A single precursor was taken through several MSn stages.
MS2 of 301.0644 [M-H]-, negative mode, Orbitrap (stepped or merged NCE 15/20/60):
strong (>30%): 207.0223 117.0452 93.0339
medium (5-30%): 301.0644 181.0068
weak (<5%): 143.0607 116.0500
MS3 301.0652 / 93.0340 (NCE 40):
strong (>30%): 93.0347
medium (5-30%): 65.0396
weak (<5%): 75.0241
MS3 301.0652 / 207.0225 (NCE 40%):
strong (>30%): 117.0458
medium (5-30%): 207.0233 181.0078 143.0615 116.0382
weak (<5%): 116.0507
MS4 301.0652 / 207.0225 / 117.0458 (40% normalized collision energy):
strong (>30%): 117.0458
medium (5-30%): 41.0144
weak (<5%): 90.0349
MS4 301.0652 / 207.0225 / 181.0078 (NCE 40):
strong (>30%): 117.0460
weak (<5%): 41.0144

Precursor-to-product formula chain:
C15H13N2O3S-, minus C9H8N2O2S gives C6H5O-
C15H13N2O3S-, minus C6H6O gives C9H7N2O2S-, minus C2H2O2S gives C7H5N2-
C15H13N2O3S-, minus C6H6O gives C9H7N2O2S-, minus C2H2 gives C7H5N2O2S-
Composition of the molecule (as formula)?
C15H14N2O3S
Please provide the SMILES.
O=S(=O)(CCOc1ccccc1)c1nc2ccccc2[nH]1
Proposed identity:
2-(2-phenoxyethylsulfonyl)-1H-benzimidazole
